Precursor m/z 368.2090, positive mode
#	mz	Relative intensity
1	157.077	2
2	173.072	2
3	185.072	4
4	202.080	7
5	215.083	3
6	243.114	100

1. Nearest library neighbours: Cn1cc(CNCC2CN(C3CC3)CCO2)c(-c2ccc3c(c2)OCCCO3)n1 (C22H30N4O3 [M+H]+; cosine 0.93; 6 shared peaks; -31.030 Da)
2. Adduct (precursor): [M+H]+
3. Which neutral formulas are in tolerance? C20H25N5O2 (+2.4 ppm), C16H30FNO7 (+3.0 ppm), C20H33NOS2 (+3.7 ppm); 35 CHNOPSFCl formulas within 10 ppm
4. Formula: C20H25N5O2
5. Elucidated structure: Cc1cnn(CCNCc2cn(C)nc2-c2ccc3c(c2)OCCCO3)c1
6. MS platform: Bruker timsTOF Pro 2
7. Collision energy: 20/40/60 eV combined
8. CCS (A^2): 192.6
